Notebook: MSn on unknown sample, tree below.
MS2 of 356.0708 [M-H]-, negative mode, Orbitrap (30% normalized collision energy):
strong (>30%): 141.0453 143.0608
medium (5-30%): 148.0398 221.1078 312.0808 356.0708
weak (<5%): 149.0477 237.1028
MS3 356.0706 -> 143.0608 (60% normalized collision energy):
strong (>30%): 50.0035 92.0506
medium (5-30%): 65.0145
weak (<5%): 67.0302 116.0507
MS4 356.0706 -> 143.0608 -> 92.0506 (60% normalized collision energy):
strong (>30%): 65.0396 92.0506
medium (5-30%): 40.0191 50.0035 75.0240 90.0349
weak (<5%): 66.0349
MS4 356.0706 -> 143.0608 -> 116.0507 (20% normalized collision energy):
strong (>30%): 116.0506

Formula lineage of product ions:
C17H14N3O4S- -(C8H7NO4S)-> C9H7N2- -(C3HN)-> C6H6N-
C17H14N3O4S- -(C8H7NO4S)-> C9H7N2- -(CHN)-> C8H6N-
{"formula": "C17H15N3O4S", "smiles": "Cc1cc(NS(=O)(=O)c2cnn(-c3ccccc3)c2)cc(C(=O)O)c1"}
